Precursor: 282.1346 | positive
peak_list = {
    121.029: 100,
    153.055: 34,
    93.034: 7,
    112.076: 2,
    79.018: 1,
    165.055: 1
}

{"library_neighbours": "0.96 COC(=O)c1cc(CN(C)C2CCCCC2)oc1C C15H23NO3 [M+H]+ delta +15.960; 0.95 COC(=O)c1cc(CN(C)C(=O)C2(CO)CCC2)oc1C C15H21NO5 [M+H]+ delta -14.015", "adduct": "[M+H]+", "neutral_mass": "281.1263", "formula": "C14H19NO5", "smiles": "C(=O)(N(C)Cc1cc(C(=O)OC)c(C)o1)C1(CO)CC1", "name": "methyl 5-({1-[1-(hydroxymethyl)cyclopropyl]-N-methylformamido}methyl)-2-methylfuran-3-carboxylate", "instrument": "Bruker timsTOF Pro 2", "collision_energy": "40 eV"}
